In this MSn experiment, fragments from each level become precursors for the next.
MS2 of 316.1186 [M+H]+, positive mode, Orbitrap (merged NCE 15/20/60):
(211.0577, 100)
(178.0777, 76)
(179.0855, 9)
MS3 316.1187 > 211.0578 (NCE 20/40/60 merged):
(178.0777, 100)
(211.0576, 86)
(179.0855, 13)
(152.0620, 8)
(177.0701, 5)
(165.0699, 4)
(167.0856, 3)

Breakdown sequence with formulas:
C18H22NS2+ -(C4H11NS)-> C14H11S+
{"formula": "C18H21NS2", "smiles": "CN(C)CCSC1c2ccccc2CSc2ccccc21"}
